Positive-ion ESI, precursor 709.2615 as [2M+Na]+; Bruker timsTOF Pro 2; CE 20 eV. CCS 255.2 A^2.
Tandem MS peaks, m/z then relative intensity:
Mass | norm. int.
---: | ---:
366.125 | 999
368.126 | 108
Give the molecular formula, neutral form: C18H21N3O2S.
